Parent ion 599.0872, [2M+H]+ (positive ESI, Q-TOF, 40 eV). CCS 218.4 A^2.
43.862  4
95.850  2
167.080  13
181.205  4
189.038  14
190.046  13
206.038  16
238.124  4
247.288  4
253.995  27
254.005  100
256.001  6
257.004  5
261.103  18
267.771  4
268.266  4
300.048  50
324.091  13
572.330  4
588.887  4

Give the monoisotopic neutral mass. 299.0398
Determine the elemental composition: C11H13N3O3S2
SMILES: CCOCc1cccc(S(=O)(=O)Nc2nncs2)c1
